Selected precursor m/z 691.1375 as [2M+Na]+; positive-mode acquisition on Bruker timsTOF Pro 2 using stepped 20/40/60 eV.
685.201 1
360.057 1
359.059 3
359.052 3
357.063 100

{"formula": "C14H14N4O4S"}
